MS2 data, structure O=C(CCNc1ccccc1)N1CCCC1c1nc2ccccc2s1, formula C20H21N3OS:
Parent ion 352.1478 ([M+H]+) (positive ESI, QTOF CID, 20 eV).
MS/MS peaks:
106.0655 5
136.0222 3
188.0537 23
205.0801 14
247.0905 100
259.0908 34
352.1491 41
CCS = 182.7
